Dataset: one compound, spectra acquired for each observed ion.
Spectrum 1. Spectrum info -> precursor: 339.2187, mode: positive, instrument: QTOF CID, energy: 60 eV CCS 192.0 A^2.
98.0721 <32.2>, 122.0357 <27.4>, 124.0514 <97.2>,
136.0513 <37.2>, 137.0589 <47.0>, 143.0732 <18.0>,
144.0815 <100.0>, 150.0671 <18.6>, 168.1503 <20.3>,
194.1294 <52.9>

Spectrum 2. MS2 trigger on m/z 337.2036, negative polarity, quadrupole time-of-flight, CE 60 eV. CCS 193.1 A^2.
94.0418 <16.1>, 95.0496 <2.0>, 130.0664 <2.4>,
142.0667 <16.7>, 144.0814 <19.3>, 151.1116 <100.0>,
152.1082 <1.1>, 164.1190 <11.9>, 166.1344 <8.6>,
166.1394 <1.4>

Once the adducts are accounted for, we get 338.2114 from 339.2187 as [M+H]+, 338.2109 from 337.2036 as [M-H]-.
Give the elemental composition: C20H26N4O. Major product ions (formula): from the [M-H]- precursor, 166.1344 C9H16N3-; 164.1190 C9H14N3-; 144.0814 C10H10N-; 142.0667 C10H8N-; 94.0418 C4H4N3-. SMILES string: Cc1ccc2c(CC(=O)Nc3cc(CCC(C)C)nn3C)c[nH]c2c1. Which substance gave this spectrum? 2-(6-methyl-1H-indol-3-yl)-N-[1-methyl-3-(3-methylbutyl)-1H-pyrazol-5-yl]acetamide.
